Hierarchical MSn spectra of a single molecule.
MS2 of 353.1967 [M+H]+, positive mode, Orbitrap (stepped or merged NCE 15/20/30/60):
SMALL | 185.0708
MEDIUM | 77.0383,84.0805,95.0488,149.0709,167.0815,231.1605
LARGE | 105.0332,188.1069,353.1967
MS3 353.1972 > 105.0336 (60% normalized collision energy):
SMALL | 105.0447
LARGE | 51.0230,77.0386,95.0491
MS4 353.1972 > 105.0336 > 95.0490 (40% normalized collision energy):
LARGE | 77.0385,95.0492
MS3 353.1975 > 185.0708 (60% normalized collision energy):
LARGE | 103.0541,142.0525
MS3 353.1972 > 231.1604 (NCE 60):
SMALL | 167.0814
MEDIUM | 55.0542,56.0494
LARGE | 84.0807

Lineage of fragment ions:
C20H25N4O2+ -(C13H20N4O)-> C7H5O+
C20H25N4O2+ -(C9H16N2O)-> C11H9N2O+
C20H25N4O2+ -(C7H6O2)-> C13H19N4+
1. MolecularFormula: C20H24N4O2
2. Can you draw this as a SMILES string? C1CCN(C(=O)c2ccccc2)CC1NC(=O)c1n[nH]c2c1CCCC2
